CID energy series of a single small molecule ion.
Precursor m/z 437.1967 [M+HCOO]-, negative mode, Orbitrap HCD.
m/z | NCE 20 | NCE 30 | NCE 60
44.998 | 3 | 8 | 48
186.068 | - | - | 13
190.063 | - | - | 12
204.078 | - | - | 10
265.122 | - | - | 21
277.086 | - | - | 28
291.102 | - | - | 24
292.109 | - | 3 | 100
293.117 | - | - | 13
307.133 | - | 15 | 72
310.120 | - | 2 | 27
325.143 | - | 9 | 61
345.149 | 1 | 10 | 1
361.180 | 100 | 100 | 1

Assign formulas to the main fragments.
325.143 C20H21O4-; 310.120 C19H18O4-; 307.133 C20H19O3-; 293.117 C19H17O3-; 292.109 C19H16O3-; 186.068 C12H10O2-
Give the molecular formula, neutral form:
C22H29FO5
Structure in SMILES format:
CC1CC2C3CCC4=CC(=O)C=CC4(C)C3(F)C(O)CC2(C)C1(O)C(=O)CO
